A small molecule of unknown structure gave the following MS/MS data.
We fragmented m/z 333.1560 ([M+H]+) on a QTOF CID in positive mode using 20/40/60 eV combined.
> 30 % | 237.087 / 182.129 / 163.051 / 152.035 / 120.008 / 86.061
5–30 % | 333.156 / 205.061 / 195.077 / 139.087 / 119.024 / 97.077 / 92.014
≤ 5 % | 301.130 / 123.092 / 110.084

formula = C16H20N4O4
smiles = COC(=O)c1ccc(C(=O)N2CCOCC2c2c(C)n[nH]c2C)[nH]1
